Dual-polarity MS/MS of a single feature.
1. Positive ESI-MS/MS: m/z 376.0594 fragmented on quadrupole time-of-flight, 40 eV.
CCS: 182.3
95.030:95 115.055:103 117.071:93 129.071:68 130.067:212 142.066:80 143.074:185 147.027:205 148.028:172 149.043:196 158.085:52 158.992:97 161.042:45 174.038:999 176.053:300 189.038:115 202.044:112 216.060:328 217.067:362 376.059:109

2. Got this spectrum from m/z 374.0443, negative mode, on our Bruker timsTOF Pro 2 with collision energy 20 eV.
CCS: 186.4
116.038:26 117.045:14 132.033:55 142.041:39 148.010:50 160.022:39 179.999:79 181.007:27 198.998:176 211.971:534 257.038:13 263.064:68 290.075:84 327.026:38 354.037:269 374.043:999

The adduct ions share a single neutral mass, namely 375.0521 from 376.0594 as [M+H]+; 375.0516 from 374.0443 as [M-H]-.
{"formula": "C17H14FN3O2S2", "fragments": "from the [M-H]- precursor, 354.037 C17H12N3O2S2-; 327.026 C16H11N2O2S2-", "smiles": "c1ccc(F)c(S(=O)(=O)Nc2nnc(C3(c4ccccc4)CC3)s2)c1", "name": "2-fluoro-N-[5-(1-phenylcyclopropyl)-1,3,4-thiadiazol-2-yl]benzene-1-sulfonamide"}
